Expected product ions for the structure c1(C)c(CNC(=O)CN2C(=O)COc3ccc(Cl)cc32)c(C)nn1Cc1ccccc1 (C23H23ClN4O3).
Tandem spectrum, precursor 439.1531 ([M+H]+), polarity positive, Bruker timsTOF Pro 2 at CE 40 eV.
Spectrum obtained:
- 199.124 999 [C13H15N2+]
- 91.055 938 [C7H7+]
- 187.123 198 [C12H15N2+]
- 109.077 64 [C6H9N2+]
- 196.016 40 [C9H7ClNO2+]
